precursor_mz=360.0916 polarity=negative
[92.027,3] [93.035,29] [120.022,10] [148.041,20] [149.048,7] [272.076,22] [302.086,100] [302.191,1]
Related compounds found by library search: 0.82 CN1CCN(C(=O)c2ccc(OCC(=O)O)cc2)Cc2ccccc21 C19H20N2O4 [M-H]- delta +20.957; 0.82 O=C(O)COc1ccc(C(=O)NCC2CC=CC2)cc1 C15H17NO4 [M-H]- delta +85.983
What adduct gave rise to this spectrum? [M-H]-
Write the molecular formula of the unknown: C18H19NO5S
Which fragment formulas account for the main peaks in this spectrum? 302.086 C16H16NO3S-; 272.076 C15H14NO2S-; 148.041 C8H6NO2-; 120.022 C7H4O2-; 93.035 C6H5O-
Seeing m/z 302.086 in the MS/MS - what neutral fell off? C2H2O2
Propose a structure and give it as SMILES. c1cc(OCC(=O)O)ccc1C(=O)NCC1(C)OCCc2sccc21
MS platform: Bruker timsTOF Pro 2
Collision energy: 40 eV
Collision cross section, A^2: 189.4
